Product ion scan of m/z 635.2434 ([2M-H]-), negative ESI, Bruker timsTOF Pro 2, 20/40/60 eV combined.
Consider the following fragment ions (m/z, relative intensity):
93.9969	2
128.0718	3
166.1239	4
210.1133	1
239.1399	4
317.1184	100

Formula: C13H22N2O5S. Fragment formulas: 239.1399 C12H19N2O3-; 166.1239 C10H16NO-; 128.0718 C6H10NO2-. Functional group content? carboxylic acid, amide, sulfonamide, piperidine. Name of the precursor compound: 1-(1-methanesulfonylpiperidine-3-amido)cyclopentane-1-carboxylic acid. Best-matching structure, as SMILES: CS(=O)(=O)N1CCCC(C(=O)NC2(C(=O)O)CCCC2)C1.
